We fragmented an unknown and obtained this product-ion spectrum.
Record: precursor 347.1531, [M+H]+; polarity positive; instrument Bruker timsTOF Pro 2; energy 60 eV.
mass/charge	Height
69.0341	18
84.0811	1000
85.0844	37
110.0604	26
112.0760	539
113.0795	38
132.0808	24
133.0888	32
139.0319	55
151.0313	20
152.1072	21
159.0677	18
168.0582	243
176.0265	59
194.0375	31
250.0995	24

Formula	C19H23ClN2O2
Smiles	c1(Cl)ccc2c(c1)CN(C(=O)C1CCCN(C(=O)C3CC3)C1)CC2
